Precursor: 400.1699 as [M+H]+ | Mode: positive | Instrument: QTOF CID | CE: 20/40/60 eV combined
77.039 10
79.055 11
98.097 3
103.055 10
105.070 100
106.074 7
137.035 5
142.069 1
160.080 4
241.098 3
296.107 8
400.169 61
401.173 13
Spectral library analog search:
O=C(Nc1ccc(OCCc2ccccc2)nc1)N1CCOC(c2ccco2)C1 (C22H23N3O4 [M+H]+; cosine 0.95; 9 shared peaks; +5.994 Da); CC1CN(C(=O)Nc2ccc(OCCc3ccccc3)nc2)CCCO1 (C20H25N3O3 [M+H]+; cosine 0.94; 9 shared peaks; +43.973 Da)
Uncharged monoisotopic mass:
399.1617
Candidate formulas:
C21H23ClFN5 (+0.1 ppm), C16H28F2NO6P (+1.0 ppm), C20H30ClNO3S (-2.2 ppm), C21H25N3O3S (+2.4 ppm), C12H27Cl2N9O2 (-9.7 ppm); 107 CHNOPSFCl formulas within 10 ppm
Anyone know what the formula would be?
C21H25N3O3S
Can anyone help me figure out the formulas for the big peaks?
137.035 C6H5N2O2+; 105.070 C8H9+; 103.055 C8H7+; 79.055 C6H7+; 77.039 C6H5+
What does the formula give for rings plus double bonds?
11
SMILES:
O=C(Nc1ccc(OCCc2ccccc2)nc1)N1CCC2CCC(C1)S2=O
